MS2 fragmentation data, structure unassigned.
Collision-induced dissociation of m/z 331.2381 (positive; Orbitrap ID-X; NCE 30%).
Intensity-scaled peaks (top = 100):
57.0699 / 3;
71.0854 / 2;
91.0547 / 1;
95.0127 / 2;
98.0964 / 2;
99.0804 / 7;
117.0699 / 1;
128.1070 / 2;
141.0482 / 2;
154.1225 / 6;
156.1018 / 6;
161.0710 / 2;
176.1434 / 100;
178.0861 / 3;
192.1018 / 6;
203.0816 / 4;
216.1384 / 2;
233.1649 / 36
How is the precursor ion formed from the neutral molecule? [M+H]+. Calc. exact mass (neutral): 330.2307. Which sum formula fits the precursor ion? C20H31N2O2+. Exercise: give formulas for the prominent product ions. 233.1649 C14H21N2O+; 192.1018 C11H14NO2+; 176.1434 C12H18N+; 156.1018 C8H14NO2+; 99.0804 C6H11O+. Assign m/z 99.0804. C6H11O+. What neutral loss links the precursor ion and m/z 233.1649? C6H10O. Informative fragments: 57.0699 = butyl cation. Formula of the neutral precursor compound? C20H30N2O2. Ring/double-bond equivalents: 7. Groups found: amide, benzene ring, pyrrolidine. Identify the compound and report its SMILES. CC(C)(C)CC(=O)NCC(=O)N1CCCC1CCc1ccccc1.
